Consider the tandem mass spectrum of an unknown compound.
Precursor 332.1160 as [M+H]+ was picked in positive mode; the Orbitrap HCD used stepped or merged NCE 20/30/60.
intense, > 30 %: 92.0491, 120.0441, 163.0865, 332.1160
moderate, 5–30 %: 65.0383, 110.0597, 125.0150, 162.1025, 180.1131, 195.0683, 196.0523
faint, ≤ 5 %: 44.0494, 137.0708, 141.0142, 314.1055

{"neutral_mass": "331.1088", "precursor_ion": "C17H19ClN3O2+", "fragments": "196.0523 C10H11ClNO+, 195.0683 C10H12ClN2+, 180.1131 C9H14N3O+, 163.0865 C9H11N2O+, 162.1025 C9H12N3+, 125.0150 C7H6Cl+, 120.0441 C7H6NO+, 92.0491 C6H6N+", "diagnostic_ions": "125.0150 = chlorobenzyl", "formula": "C17H18ClN3O2", "rdbe": "10", "groups": "amide; benzene ring; pyridine; aryl chloride", "smiles": "Cc1ccc(C(=O)NCCNC(=O)Cc2ccc(Cl)cc2)cn1"}
